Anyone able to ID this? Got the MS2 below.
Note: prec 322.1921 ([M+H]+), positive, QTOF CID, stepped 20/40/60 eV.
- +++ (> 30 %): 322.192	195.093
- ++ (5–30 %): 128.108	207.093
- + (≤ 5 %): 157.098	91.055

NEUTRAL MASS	321.1841
FORMULA	C20H23N3O
GROUPS	alcohol; tertiary amine; benzene ring; pyridine; imidazole
SMILES	c1(-c2nc3ccccn3c2CN(C)CC2CC(O)C2)ccccc1
